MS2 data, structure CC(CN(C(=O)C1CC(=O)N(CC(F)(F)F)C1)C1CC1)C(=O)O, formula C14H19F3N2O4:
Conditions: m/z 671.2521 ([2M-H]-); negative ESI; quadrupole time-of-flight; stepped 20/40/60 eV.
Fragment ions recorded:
138.056 240 C7H8NO2-
142.088 98 C7H12NO2-
229.079 99 C10H11F2N2O2-
249.086 191 C10H12F3N2O2-
335.122 999 C14H18F3N2O4-
